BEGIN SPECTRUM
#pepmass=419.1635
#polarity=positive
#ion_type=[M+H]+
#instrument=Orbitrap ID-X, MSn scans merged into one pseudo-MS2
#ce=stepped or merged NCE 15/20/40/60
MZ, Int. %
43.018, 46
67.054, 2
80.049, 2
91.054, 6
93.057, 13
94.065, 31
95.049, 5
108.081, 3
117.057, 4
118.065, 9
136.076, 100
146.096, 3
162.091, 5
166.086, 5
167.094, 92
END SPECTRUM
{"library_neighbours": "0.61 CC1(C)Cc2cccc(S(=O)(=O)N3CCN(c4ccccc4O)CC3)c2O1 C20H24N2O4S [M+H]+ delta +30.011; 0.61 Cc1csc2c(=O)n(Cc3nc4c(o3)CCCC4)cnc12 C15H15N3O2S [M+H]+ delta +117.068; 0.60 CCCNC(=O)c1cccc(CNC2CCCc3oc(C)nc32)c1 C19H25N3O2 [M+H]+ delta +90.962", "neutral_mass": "418.1562", "candidate_formulas": "C21H26N2O5S (0.0 ppm), C11H22ClF3N10O2 (-1.3 ppm), C22H22N6OS (-3.2 ppm); 86 CHNOPSFCl formulas within 5 ppm", "formula": "C21H26N2O5S", "diagnostic_ions": "91.054 = benzyl/tropylium", "rdbe": "10", "smiles": "CC(=O)N1CCc2ccc(S(=O)(=O)N3CCOCC3c3ccc(C)o3)cc2CC1"}
